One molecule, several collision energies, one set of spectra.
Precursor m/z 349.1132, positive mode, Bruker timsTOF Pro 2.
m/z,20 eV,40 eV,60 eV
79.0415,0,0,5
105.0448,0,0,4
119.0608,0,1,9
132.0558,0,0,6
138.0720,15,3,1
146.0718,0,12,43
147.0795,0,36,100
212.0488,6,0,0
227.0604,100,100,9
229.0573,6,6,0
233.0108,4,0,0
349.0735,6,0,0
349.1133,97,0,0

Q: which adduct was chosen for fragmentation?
[M+H]+
Annotated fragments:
146.0718 C8H8N3+; 138.0720 C8H9FN+
Which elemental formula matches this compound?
C16H17FN4O2S
Annotated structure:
Cc1nn(C)c2ncc(S(=O)(=O)NC(C)c3ccc(F)cc3)cc12
